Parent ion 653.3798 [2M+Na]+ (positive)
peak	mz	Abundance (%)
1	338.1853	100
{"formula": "C18H25N3O2", "instrument": "Bruker timsTOF Pro 2", "collision_energy": "20 eV", "ccs": "253.2"}
